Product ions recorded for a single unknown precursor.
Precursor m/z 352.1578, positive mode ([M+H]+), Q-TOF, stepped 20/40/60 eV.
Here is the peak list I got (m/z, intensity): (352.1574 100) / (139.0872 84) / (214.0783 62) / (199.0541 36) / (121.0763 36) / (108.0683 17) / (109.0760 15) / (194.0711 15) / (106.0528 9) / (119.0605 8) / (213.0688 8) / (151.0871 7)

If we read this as [M+H]+, the neutral should be 352.1578 - 1.0073 = 351.1505 Da.
Formula: C19H18FN5O, +2.8 ppm, RDBE 13 (one of 53 candidates at 10 ppm).
Interpretation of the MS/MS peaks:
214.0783 C12H9FN3+, loss of C7H10N2O
194.0711 C12H8N3+, loss of C7H11FN2O
151.0871 C8H11N2O+, loss of C11H8FN3
139.0872 C7H11N2O+, loss of C12H8FN3
121.0763 C7H9N2+, loss of C12H10FN3O
119.0605 C7H7N2+, loss of C12H12FN3O
109.0760 C6H9N2+, loss of C13H10FN3O
Cleaved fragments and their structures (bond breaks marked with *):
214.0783 *CNc1c(C#N)cnc2c(C)cc(F)cc12
194.0711 *CNc1c(C#N)cnc2c(C)cc(*)cc12
151.0871 *CC1CCOC1c1ncc[nH]1
139.0872 *C1CCOC1c1ncc[nH]1
Taken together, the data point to Fc1cc(C)c2ncc(C#N)c(NCC3CCOC3c3ncc[nH]3)c2c1 (C19H18FN5O).
Any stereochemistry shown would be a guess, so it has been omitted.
